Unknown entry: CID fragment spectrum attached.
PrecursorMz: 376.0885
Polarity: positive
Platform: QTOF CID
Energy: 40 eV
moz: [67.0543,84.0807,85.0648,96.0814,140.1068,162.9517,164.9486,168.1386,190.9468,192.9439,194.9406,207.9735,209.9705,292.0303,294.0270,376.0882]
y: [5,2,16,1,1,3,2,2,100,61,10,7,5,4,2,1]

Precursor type [M+H]+; M(neutral) = 376.0885 - 1.0073 = 375.0812 Da.
10 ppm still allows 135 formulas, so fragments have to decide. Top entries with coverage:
C13H21ClF2NO5P -0.5 ppm, 97%
C9H20ClFN7O2PS +0.8 ppm, 97%
C17H20Cl2FNO3 +2.1 ppm, 99%
C16H20ClFNO4P +2.6 ppm, 99%
Fragment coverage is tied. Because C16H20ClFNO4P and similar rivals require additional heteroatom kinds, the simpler C17H20Cl2FNO3 is chosen (+2.1 ppm; RDBE 7).
My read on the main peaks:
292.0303 C12H13Cl2FNO2+, loss of C5H8O
207.9735 C7H5Cl2FNO+, loss of C10H16O2
190.9468 C7H2Cl2FO+, loss of C10H19NO2
85.0648 C5H9O+, loss of C12H12Cl2FNO2
67.0543 C5H7+, loss of C12H14Cl2FNO3
Assign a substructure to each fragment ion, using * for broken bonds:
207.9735 *N(*)C(=O)c1cc(F)c(Cl)cc1Cl
190.9468 *C(=O)c1cc(F)c(Cl)cc1Cl
The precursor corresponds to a C17H20Cl2FNO3 species with structure O=C(c1cc(F)c(Cl)cc1Cl)N(CC1CCCO1)CC1CCCO1.
